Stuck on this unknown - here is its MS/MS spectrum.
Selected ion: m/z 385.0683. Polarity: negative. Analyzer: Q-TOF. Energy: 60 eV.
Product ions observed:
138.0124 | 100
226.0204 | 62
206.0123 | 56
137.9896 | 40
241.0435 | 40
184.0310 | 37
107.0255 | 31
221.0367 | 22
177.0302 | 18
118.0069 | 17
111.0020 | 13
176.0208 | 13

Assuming [M-H]-, what neutral mass results? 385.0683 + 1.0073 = 386.0756 Da.
10 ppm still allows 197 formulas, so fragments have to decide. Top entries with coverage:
C14H11ClN10O2 +0.2 ppm, 100%
C11H14N8O6S -0.3 ppm, 100%
C19H18N2O3S2 -0.8 ppm, 100%
C16H16F2N2O5S +2.0 ppm, 100%
Fragment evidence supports C16H16F2N2O5S and C14H11ClN10O2 equally; accepted formula C16H16F2N2O5S at +2.0 ppm with RDBE 9.
Going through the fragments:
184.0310 C7H8N2O2S-, loss of C9H7F2O3
138.0124 C7H3FO2-, loss of C9H12FN2O3S
137.9896 C5H2N2OS-, loss of C11H13F2O4
111.0020 C4H3N2S-, loss of C12H12F2O5
Bond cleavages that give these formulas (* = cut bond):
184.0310 *Nc1nc(C)c(C(=O)OCC)s1
111.0020 *Nc1nc(C)c(*)s1
Verdict: CCOC(=O)c1sc(NC(=O)c2ccc(OC(F)F)c(OC)c2)nc1C (formula C16H16F2N2O5S).
